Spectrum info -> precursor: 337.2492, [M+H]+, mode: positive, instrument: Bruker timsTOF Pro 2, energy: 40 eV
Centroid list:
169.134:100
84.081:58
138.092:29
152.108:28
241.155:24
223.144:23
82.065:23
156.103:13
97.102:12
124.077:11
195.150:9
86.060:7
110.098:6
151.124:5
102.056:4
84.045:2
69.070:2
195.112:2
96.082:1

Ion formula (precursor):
C19H33N2O3+
Which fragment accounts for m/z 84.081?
C5H10N+
Diagnostic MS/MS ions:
84.081 = tetrahydropyridinium (piperidine type)
Formula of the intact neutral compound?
C19H32N2O3
What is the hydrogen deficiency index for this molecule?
5
Detected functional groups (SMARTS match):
amide; lactam; piperidine
Structure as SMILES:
CC1CCCC(OC(C)C(=O)N2CCC(N3CCCC3=O)CC2)C1
